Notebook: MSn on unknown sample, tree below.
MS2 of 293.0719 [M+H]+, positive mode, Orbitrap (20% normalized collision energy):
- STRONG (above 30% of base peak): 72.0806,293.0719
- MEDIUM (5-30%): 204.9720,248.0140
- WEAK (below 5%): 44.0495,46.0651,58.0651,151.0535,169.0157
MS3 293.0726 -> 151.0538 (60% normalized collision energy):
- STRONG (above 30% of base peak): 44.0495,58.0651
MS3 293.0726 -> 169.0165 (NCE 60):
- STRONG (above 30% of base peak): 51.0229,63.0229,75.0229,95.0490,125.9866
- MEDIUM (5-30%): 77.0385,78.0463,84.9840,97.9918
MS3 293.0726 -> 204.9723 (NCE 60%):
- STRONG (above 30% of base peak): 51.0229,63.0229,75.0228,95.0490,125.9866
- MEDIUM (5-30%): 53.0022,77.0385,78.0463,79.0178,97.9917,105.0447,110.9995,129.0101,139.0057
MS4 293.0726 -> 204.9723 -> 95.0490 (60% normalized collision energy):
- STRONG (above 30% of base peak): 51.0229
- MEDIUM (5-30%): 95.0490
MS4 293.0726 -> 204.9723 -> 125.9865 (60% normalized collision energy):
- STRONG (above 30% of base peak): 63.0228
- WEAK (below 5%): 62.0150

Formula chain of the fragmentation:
C11H18ClN2O3S+ -(C7H7ClO)-> C4H11N2O2S+
C11H18ClN2O3S+ -(C4H12N2)-> C7H6ClO3S+ -(CH3O2S)-> C6H3ClO+
formula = C11H17ClN2O3S
smiles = CCNCCNS(=O)(=O)c1ccc(OC)c(Cl)c1
